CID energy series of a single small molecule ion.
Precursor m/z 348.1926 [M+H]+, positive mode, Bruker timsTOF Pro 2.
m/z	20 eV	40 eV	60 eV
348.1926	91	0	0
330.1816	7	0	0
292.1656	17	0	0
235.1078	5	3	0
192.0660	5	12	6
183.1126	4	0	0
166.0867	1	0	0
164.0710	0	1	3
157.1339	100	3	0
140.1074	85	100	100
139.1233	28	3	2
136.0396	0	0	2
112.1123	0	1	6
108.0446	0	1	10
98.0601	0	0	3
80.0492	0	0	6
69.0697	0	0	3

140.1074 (C8H14NO+) becomes the base peak at high energy, while 157.1339 (C8H17N2O+) holds that role at low energy.
FRAGMENTS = 292.1656 C15H22N3O3+; 192.0660 C10H10NO3+; 157.1339 C8H17N2O+; 140.1074 C8H14NO+; 139.1233 C8H15N2+
FORMULA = C18H25N3O4
SMILES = CCC(=O)Nc1ccc(O)c(C(=O)NCCN2CCCCCC2=O)c1
NAME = 2-hydroxy-N-[2-(2-oxoazepan-1-yl)ethyl]-5-propanamidobenzamide
